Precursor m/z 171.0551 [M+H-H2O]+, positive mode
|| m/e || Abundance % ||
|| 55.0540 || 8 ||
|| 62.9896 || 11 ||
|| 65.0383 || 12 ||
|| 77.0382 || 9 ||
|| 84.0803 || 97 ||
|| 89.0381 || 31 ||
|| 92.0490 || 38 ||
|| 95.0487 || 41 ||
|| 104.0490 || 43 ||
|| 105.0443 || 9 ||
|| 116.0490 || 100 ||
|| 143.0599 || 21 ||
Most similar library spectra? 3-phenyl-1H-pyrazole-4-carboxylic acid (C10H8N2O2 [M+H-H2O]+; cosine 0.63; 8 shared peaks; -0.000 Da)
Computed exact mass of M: 188.0586
Possible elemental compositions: C10H8N2O2 (-1.0 ppm), C7H12ClF3 (+2.3 ppm), C5H9ClN6 (+3.5 ppm)
Predicted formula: C10H8N2O2
Diagnostic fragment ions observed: 77.0382 = phenyl
Report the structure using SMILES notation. O=C(O)c1cn(-c2ccccc2)cn1
Instrument: Orbitrap ID-X
Collision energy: 45% (normalized)
